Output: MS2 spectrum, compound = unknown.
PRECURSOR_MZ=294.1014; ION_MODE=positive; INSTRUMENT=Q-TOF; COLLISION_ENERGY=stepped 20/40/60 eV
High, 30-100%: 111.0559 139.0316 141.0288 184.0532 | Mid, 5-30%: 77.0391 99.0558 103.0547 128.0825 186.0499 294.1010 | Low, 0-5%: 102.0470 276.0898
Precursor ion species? [M+H]+
Which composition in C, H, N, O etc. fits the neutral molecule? C14H16ClN3O2
Contained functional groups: amide, benzene ring, aryl chloride
Molecular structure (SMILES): Cc1noc(CCNC(=O)Cc2ccc(C)c(Cl)c2)n1
